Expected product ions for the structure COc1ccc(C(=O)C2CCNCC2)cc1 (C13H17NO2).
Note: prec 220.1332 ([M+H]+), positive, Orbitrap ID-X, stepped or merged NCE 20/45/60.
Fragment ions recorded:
80.049 -- 166 C5H6N+ / 84.081 -- 90 C5H10N+ / 112.076 -- 78 C6H10NO+ / 121.065 -- 104 C8H9O+ / 135.044 -- 164 C8H7O2+ /
158.072 -- 95 C11H10O+ / 202.123 -- 158 C13H16NO+ / 220.134 -- 999 C13H18NO2+
